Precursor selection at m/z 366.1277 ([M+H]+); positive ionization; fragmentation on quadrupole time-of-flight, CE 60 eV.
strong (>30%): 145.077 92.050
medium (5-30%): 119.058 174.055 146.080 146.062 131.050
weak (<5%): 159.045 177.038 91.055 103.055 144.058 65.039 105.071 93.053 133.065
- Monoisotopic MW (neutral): 365.1198
- Can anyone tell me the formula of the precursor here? C20H20N3O2S+
- Which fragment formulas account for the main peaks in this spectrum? 177.038 C10H9OS+, 174.055 C10H8NO2+, 159.045 C10H7O2+, 146.062 C9H8NO+, 145.077 C9H9N2+, 131.050 C9H7O+, 103.055 C8H7+, 91.055 C7H7+
- m/z 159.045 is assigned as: C10H7O2+
- Single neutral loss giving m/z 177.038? C10H11N3O
- what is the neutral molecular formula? C20H19N3O2S
- Double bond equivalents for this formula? 13
- Substructure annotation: amide; thioether; benzene ring; furan; imidazole
- Report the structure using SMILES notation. N(C(=O)c1oc2ccccc2c1CSC)C(C)c1nc2ccccc2[nH]1
- Which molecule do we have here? N-[1-(1H-1,3-benzodiazol-2-yl)ethyl]-3-[(methylsulfanyl)methyl]-1-benzofuran-2-carboxamide
